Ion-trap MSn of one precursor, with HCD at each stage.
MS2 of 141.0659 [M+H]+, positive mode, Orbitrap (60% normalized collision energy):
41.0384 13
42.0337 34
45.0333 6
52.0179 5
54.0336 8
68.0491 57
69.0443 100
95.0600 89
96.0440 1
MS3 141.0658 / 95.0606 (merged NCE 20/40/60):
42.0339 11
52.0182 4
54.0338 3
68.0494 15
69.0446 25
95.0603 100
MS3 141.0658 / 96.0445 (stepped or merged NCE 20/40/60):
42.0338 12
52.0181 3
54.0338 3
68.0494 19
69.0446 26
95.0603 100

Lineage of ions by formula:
C6H9N2O2+, minus CH2O2 gives C5H7N2+
C6H9N2O2+, minus CH3NO gives C5H6NO+
Question: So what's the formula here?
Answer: C6H8N2O2
Question: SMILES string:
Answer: CC(C(=O)O)n1cccn1
